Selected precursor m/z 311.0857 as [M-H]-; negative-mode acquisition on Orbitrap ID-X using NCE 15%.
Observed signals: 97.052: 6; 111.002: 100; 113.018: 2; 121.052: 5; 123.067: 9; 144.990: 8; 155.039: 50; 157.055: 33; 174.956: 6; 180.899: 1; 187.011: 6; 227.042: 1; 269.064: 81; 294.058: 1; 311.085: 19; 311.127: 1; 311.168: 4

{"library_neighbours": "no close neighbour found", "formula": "C10H16N8S2", "fragments": "269.064 C9H13N6S2-; 155.039 C5H7N4S-; 111.002 C4H3N2S-", "class": "Thiazoles", "groups": "nitrile, guanidine, thioether, thiazole", "smiles": "CN=C(NC#N)NCCSCc1csc(N=C(N)N)n1", "name": "Tiotidine"}
